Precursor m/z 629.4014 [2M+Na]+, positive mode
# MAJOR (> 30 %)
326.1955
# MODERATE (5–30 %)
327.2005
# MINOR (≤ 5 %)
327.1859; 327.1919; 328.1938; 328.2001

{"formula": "C16H25N5O", "precursor_ion": "C32H50N10NaO2+", "fragments": "326.1955 C16H25N5NaO+", "rdbe": "7", "instrument": "Bruker timsTOF Pro 2", "collision_energy": "40 eV", "ccs": "246.6"}
